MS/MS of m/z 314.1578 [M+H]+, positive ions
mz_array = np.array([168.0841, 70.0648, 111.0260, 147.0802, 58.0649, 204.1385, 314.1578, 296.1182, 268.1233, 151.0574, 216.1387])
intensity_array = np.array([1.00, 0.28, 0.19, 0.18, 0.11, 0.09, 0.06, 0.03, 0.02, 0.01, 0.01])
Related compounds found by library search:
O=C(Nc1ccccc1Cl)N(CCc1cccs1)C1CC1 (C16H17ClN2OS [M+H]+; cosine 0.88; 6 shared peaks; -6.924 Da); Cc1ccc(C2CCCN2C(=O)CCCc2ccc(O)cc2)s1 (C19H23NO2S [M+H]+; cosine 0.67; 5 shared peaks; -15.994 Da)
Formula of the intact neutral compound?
C19H23NOS
Give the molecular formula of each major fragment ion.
204.1385 C13H18NO+; 168.0841 C9H14NS+; 147.0802 C10H11O+; 111.0260 C6H7S+; 70.0648 C4H8N+; 58.0649 C3H8N+
Anyone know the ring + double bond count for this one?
9
Groups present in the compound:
amide, benzene ring, thiophene
Elucidated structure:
c1cccc(CCCC(=O)N(CCc2cccs2)C2CC2)c1
Instrument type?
Orbitrap ID-X
Which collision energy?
NCE 20%
